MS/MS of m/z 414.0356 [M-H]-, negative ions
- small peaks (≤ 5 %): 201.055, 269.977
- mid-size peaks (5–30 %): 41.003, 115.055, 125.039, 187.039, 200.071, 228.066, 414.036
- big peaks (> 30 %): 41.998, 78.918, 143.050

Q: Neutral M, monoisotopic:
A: 415.0419
Q: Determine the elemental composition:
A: C20H18BrNO4
Q: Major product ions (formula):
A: 143.050 C10H7O-; 78.918 Br-; 41.998 CNO-
Q: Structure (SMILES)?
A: COc1ccc(Br)c(C(=O)NCC(O)c2ccc(-c3ccco3)cc2)c1
Q: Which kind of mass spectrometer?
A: Orbitrap ID-X, MSn scans merged into one pseudo-MS2
Q: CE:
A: NCE 20/30/40/60 merged
